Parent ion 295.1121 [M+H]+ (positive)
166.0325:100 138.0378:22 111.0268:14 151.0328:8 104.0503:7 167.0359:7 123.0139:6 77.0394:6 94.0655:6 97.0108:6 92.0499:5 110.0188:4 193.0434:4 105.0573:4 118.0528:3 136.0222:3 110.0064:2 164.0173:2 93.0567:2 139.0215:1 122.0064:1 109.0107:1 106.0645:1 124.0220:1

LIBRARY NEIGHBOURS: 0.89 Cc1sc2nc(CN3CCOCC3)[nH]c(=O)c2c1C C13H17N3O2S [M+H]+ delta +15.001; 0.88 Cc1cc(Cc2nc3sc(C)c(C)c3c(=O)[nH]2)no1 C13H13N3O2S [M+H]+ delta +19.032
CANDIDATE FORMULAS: C14H15F5O (+1.8 ppm), C11H16F6O2 (-2.1 ppm), C14H18N2O3S (+3.4 ppm), C17H14F4 (+5.6 ppm), C14H18F4S (-5.8 ppm); 38 CHNOPSFCl formulas within 10 ppm
FORMULA: C14H18N2O3S
FRAGMENTS: 193.0434 C9H9N2OS+; 151.0328 C7H7N2S+
GROUPS: ester; thiophene; pyrimidine
SMILES: CCCCC(=O)OCc1nc2sc(C)c(C)c2c(=O)[nH]1
NAME: {5,6-dimethyl-4-oxo-3H,4H-thieno[2,3-d]pyrimidin-2-yl}methyl pentanoate
INSTRUMENT: Bruker timsTOF Pro 2
COLLISION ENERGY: 60 eV
